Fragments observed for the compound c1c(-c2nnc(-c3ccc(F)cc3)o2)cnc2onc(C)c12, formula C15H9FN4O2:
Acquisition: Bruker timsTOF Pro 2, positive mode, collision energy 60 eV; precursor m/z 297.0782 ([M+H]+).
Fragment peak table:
major (30-100%) | 95.0291 123.0245
moderate (5-30%) | 74.0151 75.0227 133.0402
minor (0-5%) | 64.0181 66.0351 78.0335 105.0447 161.0348
